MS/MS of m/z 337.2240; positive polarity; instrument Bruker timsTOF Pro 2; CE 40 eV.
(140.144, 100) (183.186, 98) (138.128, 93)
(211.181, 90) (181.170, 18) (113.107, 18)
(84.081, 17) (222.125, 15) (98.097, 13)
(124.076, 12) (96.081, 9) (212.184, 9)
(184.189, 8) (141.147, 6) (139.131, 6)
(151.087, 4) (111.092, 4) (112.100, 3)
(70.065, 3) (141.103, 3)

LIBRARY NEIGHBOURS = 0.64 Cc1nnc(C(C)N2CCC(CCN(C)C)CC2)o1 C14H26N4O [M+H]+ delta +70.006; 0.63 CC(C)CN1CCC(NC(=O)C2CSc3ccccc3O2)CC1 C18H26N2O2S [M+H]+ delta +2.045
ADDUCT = [M+H]+
FORMULA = C17H28N4O3
DIAGNOSTIC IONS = 84.081 = tetrahydropyridinium (piperidine type)
RDBE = 6
SMILES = Cc1cc(NC(=O)CN(C)C2CCCN(CC(C)(C)C)C2=O)no1
